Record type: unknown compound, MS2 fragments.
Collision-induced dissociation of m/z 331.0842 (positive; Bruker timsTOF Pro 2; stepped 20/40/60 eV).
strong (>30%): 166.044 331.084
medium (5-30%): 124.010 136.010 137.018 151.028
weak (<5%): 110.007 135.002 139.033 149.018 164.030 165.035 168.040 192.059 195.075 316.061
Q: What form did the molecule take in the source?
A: [M+H]+
Q: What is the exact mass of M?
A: 330.0762
Q: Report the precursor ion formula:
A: C13H14F3N4OS+
Q: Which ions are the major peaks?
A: 192.059 C9H10N3S+
Q: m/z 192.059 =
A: C9H10N3S+
Q: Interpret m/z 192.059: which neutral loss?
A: C4H4F3NO
Q: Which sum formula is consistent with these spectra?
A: C13H13F3N4OS
Q: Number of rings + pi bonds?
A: 8
Q: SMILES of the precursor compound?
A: n1cnc2ccsc2c1N(C)C1CCN(CC(F)(F)F)C1=O
